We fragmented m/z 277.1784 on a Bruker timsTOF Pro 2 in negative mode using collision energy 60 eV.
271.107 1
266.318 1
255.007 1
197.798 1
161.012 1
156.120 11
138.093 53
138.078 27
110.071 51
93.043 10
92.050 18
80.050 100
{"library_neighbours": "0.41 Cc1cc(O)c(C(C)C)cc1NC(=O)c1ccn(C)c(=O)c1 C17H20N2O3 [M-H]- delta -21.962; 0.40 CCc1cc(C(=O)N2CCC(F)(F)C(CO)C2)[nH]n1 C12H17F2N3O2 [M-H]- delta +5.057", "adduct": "[M-H]-", "formula": "C13H22N6O", "smiles": "CN1CCC(CC(=O)N2CCCC2c2nnn[nH]2)CC1"}
